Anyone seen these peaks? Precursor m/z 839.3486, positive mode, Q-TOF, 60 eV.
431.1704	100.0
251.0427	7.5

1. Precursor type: [2M+Na]+
2. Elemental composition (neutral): C22H24N4O4
3. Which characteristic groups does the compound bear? amide, benzene ring, furan, pyrazole
4. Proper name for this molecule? N-{3-[(2S,3S)-2-[1-(propan-2-yl)-1H-pyrazol-4-yl]oxolane-3-amido]phenyl}furan-3-carboxamide
5. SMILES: CC(C)n1cc(C2OCCC2C(=O)Nc2cccc(NC(=O)c3ccoc3)c2)cn1
